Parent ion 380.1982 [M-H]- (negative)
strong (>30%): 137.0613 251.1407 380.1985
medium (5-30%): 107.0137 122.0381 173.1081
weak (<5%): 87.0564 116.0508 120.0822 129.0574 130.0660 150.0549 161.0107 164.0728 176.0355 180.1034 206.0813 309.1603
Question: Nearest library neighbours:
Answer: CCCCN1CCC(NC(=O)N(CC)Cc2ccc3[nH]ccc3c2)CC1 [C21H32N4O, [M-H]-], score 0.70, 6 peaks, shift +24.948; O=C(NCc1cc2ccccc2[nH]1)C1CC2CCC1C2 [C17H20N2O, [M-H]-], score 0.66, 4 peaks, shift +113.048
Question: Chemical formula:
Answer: C22H27N3O3
Question: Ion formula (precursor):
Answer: C22H26N3O3-
Question: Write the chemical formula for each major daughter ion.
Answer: 251.1407 C13H19N2O3-; 173.1081 C11H13N2-; 137.0613 C8H9O2-
Question: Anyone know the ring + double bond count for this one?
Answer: 11
Question: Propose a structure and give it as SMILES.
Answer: c1cc2cc(CN(CC)C(=O)NC(C)c3ccc(OC)c(OC)c3)ccc2[nH]1
Question: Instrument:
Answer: Bruker timsTOF Pro 2
Question: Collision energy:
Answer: stepped 20/40/60 eV
Question: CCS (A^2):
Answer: 191.1
